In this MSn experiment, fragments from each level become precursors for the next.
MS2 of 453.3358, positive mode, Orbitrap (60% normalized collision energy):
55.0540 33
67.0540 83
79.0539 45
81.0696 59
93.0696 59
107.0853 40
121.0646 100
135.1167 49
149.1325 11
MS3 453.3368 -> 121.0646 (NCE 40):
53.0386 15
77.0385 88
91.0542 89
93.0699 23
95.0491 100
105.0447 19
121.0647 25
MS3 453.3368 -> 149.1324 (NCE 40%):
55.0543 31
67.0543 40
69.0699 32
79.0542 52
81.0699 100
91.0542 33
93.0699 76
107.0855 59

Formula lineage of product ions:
C30H45O3+ -(C22H36O2)-> C8H9O+
C30H45O3+ -(C19H28O3)-> C11H17+
Adduct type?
[M+H]+
What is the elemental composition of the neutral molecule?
C30H44O3
State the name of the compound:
Boldenone undecylenate
Inferred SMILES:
C=CCCCCCCCCC(=O)OC1CCC2C3CCC4=CC(=O)C=CC4(C)C3CCC12C
